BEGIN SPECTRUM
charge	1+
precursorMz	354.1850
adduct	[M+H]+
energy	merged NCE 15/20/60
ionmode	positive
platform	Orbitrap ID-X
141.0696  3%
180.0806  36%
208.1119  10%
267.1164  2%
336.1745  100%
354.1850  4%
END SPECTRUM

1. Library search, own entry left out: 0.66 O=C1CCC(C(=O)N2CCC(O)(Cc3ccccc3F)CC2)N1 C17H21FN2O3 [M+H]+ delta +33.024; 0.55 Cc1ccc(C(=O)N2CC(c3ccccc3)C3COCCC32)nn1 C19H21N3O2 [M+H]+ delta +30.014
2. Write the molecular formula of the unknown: C25H23NO
3. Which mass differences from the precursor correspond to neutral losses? H2O (water) to 336.1745
4. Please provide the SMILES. OC(c1ccc2ccccc2c1)(c1ccc2ccccc2c1)C1CCCN1
5. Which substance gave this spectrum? (R)-DI-2-NAPHTHYLPROLINOL
